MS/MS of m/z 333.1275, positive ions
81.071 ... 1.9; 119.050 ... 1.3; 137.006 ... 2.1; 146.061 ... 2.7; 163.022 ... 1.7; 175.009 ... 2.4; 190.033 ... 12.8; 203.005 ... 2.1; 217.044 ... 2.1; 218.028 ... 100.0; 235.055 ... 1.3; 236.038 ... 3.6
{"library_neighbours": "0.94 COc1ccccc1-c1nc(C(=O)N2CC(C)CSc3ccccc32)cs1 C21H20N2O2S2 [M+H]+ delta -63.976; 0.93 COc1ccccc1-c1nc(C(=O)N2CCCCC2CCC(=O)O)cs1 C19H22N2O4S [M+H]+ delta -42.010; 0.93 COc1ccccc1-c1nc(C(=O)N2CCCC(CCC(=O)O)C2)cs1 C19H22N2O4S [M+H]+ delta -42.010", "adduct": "[M+H]+", "neutral_mass": "332.1195", "formula": "C17H20N2O3S", "fragments": "218.028 C11H8NO2S+; 190.033 C10H8NOS+", "rdbe": "9", "smiles": "c1cccc(-c2nc(C(=O)NC3(CO)CCCC3)cs2)c1OC", "instrument": "Bruker timsTOF Pro 2", "collision_energy": "40 eV", "ccs": "180.5"}
